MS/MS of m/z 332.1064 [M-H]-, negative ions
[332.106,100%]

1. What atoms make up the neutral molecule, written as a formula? C16H19N3O3S
2. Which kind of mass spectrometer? Orbitrap ID-X
3. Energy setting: NCE 20/45/60 merged
